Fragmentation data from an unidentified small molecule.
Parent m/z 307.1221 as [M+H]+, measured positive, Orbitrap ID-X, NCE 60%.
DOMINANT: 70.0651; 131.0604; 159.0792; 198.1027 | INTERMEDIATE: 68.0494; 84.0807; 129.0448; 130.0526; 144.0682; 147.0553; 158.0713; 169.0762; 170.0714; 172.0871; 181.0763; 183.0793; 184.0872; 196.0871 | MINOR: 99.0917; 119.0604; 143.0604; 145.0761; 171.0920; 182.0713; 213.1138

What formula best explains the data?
C14H18N4O2S
Putative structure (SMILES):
CN(C1CCN(c2cnc3ccccc3n2)C1)S(C)(=O)=O
Title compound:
N-methyl-N-[1-(quinoxalin-2-yl)pyrrolidin-3-yl]methanesulfonamide
